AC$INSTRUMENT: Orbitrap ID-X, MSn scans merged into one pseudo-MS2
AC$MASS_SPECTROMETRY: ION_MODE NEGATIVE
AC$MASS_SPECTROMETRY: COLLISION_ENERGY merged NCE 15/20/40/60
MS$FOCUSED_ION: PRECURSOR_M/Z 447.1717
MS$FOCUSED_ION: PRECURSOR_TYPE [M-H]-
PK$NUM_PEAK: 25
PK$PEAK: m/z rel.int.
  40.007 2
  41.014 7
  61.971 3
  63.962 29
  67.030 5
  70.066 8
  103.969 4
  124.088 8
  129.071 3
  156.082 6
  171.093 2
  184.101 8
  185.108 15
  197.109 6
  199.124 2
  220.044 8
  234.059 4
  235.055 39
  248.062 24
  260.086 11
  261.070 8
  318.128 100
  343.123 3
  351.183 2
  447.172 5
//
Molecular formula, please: C21H28N4O5S
Which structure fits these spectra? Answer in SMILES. C(=O)(NC(C)C(=O)OC)N1CCCN(C2=NS(=O)(=O)C(c3ccc(C)cc3)=C2C)CC1
Give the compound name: METHYL N-({4-[4-METHYL-5-(4-METHYLPHENYL)-1,1-DIOXIDO-3-ISOTHIAZOLYL]-1,4-DIAZEPAN-1-YL}CARBONYL)ALANINATE
